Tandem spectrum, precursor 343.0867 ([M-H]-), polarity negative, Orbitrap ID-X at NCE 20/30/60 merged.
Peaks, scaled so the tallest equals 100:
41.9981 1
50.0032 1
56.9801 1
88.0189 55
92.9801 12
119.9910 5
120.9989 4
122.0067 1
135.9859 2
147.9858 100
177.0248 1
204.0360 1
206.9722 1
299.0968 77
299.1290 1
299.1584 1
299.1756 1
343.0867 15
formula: C16H16N4O3S
smiles: O=C(c1cc2scc(C(=O)O)c2[nH]1)N(Cc1ccnn1C)C1CC1
